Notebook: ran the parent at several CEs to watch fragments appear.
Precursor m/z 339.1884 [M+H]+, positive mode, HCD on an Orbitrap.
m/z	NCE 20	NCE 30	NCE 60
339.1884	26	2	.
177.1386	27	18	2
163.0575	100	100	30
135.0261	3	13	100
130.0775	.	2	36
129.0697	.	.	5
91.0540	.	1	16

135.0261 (C8H7S+) becomes the base peak at high energy, while 163.0575 (C10H11S+) holds that role at low energy.
FRAGMENTS: 177.1386 C11H17N2+; 163.0575 C10H11S+; 135.0261 C8H7S+; 130.0775 C10H10+; 91.0540 C7H7+
FORMULA: C21H26N2S
SMILES: C1(N2CCN(Cc3ccccc3)CC2)CCCSc2ccccc21
NAME: 1-benzyl-4-(2,3,4,5-tetrahydro-1-benzothiepin-5-yl)piperazine
